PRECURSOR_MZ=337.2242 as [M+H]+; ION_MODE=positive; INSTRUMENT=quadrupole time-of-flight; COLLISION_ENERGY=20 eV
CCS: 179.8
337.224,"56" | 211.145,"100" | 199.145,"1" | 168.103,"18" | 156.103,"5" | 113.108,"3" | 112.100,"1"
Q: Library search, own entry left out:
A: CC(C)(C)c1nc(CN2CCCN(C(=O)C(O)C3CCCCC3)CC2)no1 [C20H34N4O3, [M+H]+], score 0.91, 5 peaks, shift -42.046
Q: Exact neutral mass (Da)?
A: 336.2161
Q: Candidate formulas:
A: C17H28N4O3 (+2.3 ppm), C17H36O2S2 (+3.7 ppm), C10H25FN10O2 (+6.9 ppm), C15H27F3N4O (+9.6 ppm), C22H28N2O (-9.6 ppm); 18 CHNOPSFCl formulas within 10 ppm
Q: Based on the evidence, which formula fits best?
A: C17H28N4O3
Q: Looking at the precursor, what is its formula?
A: C17H29N4O3+
Q: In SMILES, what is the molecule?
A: CC(C)(C)c1nc(CN2CCCN(C(=O)C3CCCO3)CC2)no1
